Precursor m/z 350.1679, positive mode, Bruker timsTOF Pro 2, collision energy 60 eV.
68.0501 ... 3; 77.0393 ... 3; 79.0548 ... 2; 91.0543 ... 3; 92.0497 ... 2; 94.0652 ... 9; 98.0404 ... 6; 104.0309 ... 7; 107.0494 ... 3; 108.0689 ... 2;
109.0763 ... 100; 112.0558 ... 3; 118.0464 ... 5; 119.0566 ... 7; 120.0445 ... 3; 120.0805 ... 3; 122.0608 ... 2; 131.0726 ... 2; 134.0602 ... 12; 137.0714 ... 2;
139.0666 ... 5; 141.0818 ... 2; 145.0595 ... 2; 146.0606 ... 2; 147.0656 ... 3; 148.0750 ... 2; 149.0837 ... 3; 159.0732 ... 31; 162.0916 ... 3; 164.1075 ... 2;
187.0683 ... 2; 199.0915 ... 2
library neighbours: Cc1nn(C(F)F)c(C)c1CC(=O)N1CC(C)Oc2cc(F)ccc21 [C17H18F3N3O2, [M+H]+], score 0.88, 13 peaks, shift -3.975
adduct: [M+H]+
candidate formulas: C19H25FNO2P (-0.2 ppm), C18H21F2N3O2 (+1.3 ppm), C12H23N5O7 (+2.5 ppm), C18H24FN3OS (-5.1 ppm), C13H27F3NO4P (-6.7 ppm); 52 CHNOPSFCl formulas within 10 ppm
formula: C18H21F2N3O2
fragments: 159.0732 C7H9F2N2+; 134.0602 C8H8NO+; 109.0763 C6H9N2+
smiles: Cc1ccc2c(c1)OC(C)CN2C(=O)Cc1c(C)nn(C(F)F)c1C
